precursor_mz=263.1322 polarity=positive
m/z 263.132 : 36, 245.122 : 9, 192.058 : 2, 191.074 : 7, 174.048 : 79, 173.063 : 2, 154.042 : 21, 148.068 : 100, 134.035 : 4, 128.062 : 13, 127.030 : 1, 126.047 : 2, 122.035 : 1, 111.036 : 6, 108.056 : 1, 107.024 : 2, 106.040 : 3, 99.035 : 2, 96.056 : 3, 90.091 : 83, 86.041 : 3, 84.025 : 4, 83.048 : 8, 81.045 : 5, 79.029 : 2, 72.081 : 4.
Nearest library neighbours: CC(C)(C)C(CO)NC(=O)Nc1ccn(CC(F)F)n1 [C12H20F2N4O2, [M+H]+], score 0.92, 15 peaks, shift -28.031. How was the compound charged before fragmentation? [M+H]+. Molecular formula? C10H16F2N4O2. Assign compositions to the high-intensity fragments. 174.048 C6H6F2N3O+, 148.068 C5H8F2N3+, 90.091 C4H12NO+. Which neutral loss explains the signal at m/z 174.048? C4H11NO. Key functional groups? alcohol; urea; pyrazole. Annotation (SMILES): CCC(CO)NC(=O)Nc1ccn(CC(F)F)n1. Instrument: Bruker timsTOF Pro 2. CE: stepped 20/40/60 eV. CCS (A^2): 155.3.
